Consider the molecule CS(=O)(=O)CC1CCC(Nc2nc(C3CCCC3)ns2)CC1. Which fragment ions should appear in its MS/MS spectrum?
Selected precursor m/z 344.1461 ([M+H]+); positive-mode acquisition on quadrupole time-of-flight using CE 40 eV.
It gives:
m/e	relative abundance	ion
75.0022	47
81.0016	26	CH5O2S+
93.0712	45	C7H9+
95.0865	591	C7H11+
128.0537	518	C6H10NS+
170.0756	1000	C7H12N3S+
344.1467	87	C15H26N3O2S2+
